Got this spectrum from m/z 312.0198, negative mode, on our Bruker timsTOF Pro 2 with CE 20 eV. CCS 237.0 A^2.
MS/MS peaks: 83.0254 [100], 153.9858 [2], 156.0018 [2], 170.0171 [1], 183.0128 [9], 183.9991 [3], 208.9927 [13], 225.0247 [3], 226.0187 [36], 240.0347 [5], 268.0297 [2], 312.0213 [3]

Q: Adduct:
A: [M-H]-
Q: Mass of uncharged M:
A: 313.0266
Q: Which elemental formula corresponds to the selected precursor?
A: C12H8ClFN3O4-
Q: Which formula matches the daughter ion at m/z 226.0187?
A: C9H6ClFN3O-
Q: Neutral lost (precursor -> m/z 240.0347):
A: C2O3
Q: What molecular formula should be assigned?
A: C12H9ClFN3O4
Q: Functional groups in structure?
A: carboxylic acid; amide; benzene ring; aryl fluoride; aryl chloride
Q: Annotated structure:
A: Cc1nc(C(NC(=O)C(=O)O)c2ccc(Cl)c(F)c2)no1
